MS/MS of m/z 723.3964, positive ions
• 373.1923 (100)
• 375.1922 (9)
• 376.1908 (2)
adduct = [2M+Na]+
neutral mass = 350.2028
formula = C19H30N2O2S
instrument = Bruker timsTOF Pro 2
collision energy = 40 eV
ccs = 265.1
